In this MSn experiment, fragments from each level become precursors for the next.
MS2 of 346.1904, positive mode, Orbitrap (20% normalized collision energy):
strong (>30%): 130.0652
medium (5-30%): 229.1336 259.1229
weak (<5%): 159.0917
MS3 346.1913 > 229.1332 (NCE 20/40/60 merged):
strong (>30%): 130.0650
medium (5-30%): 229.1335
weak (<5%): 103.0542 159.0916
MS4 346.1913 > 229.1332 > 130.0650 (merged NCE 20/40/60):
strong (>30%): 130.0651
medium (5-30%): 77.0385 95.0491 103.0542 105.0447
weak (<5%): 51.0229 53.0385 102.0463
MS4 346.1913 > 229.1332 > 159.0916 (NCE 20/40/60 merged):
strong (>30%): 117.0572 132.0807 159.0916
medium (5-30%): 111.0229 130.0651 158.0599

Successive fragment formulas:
C22H24N3O+ -(C8H7N)-> C14H17N2O+ -(C5H9NO)-> C9H8N+
C22H24N3O+ -(C8H7N)-> C14H17N2O+ -(C4H6O)-> C10H11N2+
{"adduct": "[M+H]+", "formula": "C22H23N3O", "smiles": "C(CC)C(=O)N(Cc1cccc2[nH]ccc12)Cc1cccc2[nH]ccc12"}
